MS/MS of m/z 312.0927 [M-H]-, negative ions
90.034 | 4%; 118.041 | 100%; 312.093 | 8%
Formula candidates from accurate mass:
C15H15N5OS (+0.8 ppm), C13H17FN3O3P (+2.6 ppm), C10H15F4N5S (+4.9 ppm); 22 CHNOPSFCl formulas within 5 ppm
Formula:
C15H15N5OS
Fragmentation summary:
118.041 C6H4N3-
Can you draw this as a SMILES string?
CC(=NNC(=O)CCn1nnc2ccccc21)c1cccs1
Which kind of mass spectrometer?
Orbitrap ID-X
Which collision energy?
merged NCE 20/30/60
